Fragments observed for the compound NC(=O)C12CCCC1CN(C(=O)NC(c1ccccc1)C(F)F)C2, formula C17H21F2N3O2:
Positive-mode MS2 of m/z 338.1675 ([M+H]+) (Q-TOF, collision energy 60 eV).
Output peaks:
  77.039,0.205
  79.054,0.141
  81.070,0.395
  82.065,0.045
  91.055,0.408
  93.070,0.299
  110.097,1.000
  141.052,0.055
Ion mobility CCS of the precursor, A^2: 175.8
